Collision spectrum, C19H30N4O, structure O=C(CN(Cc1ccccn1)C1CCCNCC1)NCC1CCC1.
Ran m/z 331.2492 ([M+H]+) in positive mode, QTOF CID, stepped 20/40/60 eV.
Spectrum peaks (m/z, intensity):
(331.250) 12
(234.161) 37
(149.071) 5
(121.077) 17
(98.097) 100
(92.050) 4
CCS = 180.7
